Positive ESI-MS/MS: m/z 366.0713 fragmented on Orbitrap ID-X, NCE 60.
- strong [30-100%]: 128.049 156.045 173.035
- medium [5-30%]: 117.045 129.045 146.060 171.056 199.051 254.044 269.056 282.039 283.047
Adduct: [M+H]+
Candidate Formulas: C10H14F2N7O2PS (+1.3 ppm), C19H12FN3O2S (+1.6 ppm), C9H10F3N9O2S (+2.7 ppm); 70 CHNOPSFCl formulas within 5 ppm
Formula: C19H12FN3O2S
Fragments: 199.051 C11H7N2O2+, 173.035 C9H5N2O2+, 171.056 C10H7N2O+
Name: Afizagabar
Smiles: CC1=NN=C(c2cc3c(F)cccc3s2)c2cc3oc(=O)[nH]c3cc2C1
